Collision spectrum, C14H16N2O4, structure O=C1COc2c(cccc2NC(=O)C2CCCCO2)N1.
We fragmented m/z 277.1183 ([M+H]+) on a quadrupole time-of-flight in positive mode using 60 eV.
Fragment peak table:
+++ [> 30 %]	67.055 [C5H7+] 80.050 [C5H6N+] 85.065 [C5H9O+] 92.050 [C6H6N+]
++ [5–30 %]	65.039 [C5H5+] 90.035 [C6H4N+] 93.034 [C6H5O+] 96.045 [C5H6NO+] 107.061 [C6H7N2+] 108.045 [C6H6NO+] 120.045 [C7H6NO+] 135.056 [C7H7N2O+] 146.060 [C9H8NO+] 147.056 [C8H7N2O+] 148.040 [C8H6NO2+] 163.050 [C8H7N2O2+]
